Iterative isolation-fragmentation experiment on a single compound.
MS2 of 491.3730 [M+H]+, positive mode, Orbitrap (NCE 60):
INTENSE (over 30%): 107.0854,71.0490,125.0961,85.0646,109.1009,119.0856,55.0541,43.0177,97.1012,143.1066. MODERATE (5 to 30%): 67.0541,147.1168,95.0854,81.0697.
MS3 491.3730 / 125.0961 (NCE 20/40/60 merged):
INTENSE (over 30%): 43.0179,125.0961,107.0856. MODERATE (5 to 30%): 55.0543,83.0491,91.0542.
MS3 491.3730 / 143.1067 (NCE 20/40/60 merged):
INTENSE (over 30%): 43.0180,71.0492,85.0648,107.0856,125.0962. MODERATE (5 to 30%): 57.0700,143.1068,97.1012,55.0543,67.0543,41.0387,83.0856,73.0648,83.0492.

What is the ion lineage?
C30H51O5+, minus C22H38O4 gives C8H13O+
C30H51O5+, minus C22H36O3 gives C8H15O2+
MolecularFormula: C30H50O5. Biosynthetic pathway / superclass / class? Terpenoids; Triterpenoids; Cycloartane triterpenoids. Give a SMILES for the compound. CC(C)(O)C1CCC(C)(C2C(O)CC3(C)C4CC(O)C5C(C)(C)C(O)CCC56CC46CCC23C)O1. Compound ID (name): Cycloastragenol.
